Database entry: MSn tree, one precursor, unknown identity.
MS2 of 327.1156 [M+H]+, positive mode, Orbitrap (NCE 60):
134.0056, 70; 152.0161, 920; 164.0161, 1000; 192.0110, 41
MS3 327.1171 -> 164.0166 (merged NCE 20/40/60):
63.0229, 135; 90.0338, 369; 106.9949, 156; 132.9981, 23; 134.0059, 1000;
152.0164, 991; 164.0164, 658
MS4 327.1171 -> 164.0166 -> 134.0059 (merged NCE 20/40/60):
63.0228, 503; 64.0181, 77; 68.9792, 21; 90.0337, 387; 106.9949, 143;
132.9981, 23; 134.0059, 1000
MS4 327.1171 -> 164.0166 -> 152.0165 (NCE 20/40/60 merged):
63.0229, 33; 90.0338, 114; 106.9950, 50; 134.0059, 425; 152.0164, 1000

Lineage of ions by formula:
C18H19N2O2S+ -(C10H13NO)-> C8H6NOS+ -(CH2O)-> C7H4NS+
C18H19N2O2S+ -(C10H13NO)-> C8H6NOS+ -(C)-> C7H6NOS+
formula	C18H18N2O2S
name	2-{4-OXO-4H,5H-THIENO[3,2-C]PYRIDIN-5-YL}-N-[3-(PROPAN-2-YL)PHENYL]ACETAMIDE
smiles	CC(C)c1cccc(NC(=O)Cn2ccc3sccc3c2=O)c1
